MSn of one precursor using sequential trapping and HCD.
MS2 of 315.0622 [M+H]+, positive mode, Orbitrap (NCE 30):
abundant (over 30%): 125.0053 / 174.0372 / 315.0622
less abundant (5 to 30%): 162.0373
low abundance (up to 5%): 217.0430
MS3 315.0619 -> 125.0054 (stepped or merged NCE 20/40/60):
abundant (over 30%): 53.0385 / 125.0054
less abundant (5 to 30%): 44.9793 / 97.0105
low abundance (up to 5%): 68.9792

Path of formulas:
C16H15N2OS2+ -(C10H10N2S)-> C6H5OS+
FORMULA: C16H14N2OS2
SMILES: Cc1ccc(C(=O)NCc2cccnc2-c2ccsc2)s1
